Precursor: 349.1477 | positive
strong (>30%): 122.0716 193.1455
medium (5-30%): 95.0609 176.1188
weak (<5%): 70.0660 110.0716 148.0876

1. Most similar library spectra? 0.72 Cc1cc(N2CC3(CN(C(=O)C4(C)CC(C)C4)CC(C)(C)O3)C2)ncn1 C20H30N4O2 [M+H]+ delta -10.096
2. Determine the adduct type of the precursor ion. [M+H]+
3. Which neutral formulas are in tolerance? C19H22ClFN2O (-0.1 ppm), C17H18F2N4O2 (+1.8 ppm), C11H20F4N4O4 (-4.7 ppm), C13H24ClF3N2O3 (-6.7 ppm), C9H26Cl2N8S (+7.5 ppm); 74 CHNOPSFCl formulas within 10 ppm
4. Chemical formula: C17H18F2N4O2
5. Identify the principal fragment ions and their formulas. 122.0716 C6H8N3+, 110.0716 C5H8N3+, 95.0609 C5H7N2+
6. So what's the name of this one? 2,4-difluoro-6-hydroxy-N-[1-(6-methylpyrimidin-4-yl)piperidin-4-yl]benzamide
7. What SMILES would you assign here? C(=O)(NC1CCN(c2cc(C)ncn2)CC1)c1c(O)cc(F)cc1F
8. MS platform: Bruker timsTOF Pro 2
9. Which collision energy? 60 eV
10. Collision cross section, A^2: 185.6
